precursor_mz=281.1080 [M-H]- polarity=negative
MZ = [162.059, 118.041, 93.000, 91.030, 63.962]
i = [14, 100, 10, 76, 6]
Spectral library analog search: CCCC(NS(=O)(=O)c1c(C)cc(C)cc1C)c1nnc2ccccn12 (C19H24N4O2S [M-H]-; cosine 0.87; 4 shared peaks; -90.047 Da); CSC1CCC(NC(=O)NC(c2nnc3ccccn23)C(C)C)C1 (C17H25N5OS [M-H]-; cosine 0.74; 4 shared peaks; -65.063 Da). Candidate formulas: C12H18N4O2S (+0.8 ppm), C20H14N2 (-1.5 ppm), C11H20ClFN2O3 (+2.2 ppm), C9H16F6N2O (-5.0 ppm), C9H20Cl2N6 (+9.3 ppm); 26 CHNOPSFCl formulas within 10 ppm. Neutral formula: C12H18N4O2S. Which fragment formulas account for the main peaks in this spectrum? 162.059 C6H12NO2S-; 118.041 C6H4N3-; 93.000 C2H5O2S-. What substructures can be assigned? sulfonamide; pyridine. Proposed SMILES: c12ccccn1c(C(NS(=O)(=O)CC)C(C)C)nn2. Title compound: N-(2-methyl-1-{[1,2,4]triazolo[4,3-a]pyridin-3-yl}propyl)ethane-1-sulfonamide. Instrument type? Bruker timsTOF Pro 2. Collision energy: 60 eV. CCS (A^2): 163.1.
